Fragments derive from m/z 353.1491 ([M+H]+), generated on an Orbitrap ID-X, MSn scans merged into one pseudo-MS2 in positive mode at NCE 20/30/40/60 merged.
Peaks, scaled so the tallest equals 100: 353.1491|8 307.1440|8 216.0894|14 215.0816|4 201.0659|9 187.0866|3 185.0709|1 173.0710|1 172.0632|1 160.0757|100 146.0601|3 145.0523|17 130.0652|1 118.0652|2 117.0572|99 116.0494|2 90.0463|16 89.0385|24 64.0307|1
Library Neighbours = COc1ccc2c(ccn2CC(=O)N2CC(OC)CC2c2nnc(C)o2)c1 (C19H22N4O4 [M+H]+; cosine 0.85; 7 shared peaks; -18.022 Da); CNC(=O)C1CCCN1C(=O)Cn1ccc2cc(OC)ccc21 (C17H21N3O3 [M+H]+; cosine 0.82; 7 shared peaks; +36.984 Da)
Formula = C20H20N2O4
Fragments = 160.0757 C10H10NO+; 117.0572 C8H7N+; 89.0385 C7H5+
Groups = carboxylic acid; amide; methoxy; benzene ring; indole
Smiles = COc1ccc2c(ccn2CC(=O)NC(Cc2ccccc2)C(=O)O)c1
